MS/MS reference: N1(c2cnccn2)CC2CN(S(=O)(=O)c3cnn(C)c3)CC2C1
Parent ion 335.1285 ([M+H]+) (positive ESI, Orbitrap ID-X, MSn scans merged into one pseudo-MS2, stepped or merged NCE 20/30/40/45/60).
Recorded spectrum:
42.0338 -- 0.11
44.0493 -- 0.16
52.0181 -- 0.12
71.0602 -- 0.13
81.0445 -- 0.08
82.0286 -- 0.13
94.0648 -- 0.07
97.0395 -- 0.08
122.0710 -- 0.21
124.0265 -- 0.07
139.0499 -- 0.72
145.0064 -- 0.16
146.0711 -- 0.16
160.0868 -- 0.24
172.0869 -- 0.10
335.1283 -- 1.00
